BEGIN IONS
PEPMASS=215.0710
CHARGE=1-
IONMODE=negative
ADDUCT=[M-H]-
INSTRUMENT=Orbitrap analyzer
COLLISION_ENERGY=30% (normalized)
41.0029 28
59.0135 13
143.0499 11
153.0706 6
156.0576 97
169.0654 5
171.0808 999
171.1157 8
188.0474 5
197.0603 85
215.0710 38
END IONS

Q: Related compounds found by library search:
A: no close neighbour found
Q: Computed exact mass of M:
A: 216.0786
Q: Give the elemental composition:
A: C13H12O3
Q: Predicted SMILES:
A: O=C(O)CCc1ccc2ccccc2c1O
Q: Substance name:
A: 3-(1-hydroxynaphthalen-2-yl)propanoic acid
